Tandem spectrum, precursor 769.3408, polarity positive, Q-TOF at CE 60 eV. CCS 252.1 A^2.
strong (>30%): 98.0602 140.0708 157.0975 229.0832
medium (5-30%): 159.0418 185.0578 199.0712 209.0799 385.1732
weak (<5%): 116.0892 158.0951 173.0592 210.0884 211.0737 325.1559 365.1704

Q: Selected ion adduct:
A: [2M+H]+
Q: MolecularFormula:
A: C19H23F3N2O3
Q: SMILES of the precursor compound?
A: O=C1CCCC(CC(=O)NC2(c3cccc(C(F)(F)F)c3)CCOCC2)N1
